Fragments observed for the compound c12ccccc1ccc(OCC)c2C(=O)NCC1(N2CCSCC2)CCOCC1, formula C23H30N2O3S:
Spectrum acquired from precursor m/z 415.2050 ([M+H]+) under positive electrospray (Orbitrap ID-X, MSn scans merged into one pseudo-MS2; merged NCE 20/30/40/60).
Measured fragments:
<pre>
44.0495[0.02] C2H6N+;
65.0385[0.05] C5H5+;
89.0384[0.10];
104.0528[0.04] C4H10NS+;
115.0541[1.00] C9H7+;
143.0490[0.35] C10H7O+;
171.0440[0.75] C11H7O2+;
171.0802[0.02] C12H11O+;
181.0647[0.13] C13H9O+;
199.0753[0.49] C13H11O2+;
312.1595[0.35] C19H22NO3+;
415.2050[0.17] C23H31N2O3S+
</pre>
